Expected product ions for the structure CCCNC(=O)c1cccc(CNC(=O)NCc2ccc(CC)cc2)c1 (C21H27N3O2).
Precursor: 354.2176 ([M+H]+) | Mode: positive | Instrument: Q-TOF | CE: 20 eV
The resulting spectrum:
91.0549 3 C7H7+
119.0860 100 C9H11+
177.0663 2 C9H9N2O2+
219.1134 12 C12H15N2O2+
236.1401 9 C12H18N3O2+
295.1445 3 C18H19N2O2+
Collision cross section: 189.8
